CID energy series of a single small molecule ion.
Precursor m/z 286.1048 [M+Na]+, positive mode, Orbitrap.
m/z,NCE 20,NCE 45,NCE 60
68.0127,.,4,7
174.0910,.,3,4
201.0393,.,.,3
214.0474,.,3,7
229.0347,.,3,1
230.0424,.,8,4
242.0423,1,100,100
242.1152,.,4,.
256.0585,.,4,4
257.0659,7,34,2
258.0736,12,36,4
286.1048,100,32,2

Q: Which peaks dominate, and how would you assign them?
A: 258.0736 C12H13NNaO4+; 257.0659 C12H12NNaO4+
Q: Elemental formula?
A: C14H17NO4
Q: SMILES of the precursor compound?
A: c1cccc2c1CN(C(=O)OC(C)(C)C)C2C(=O)O
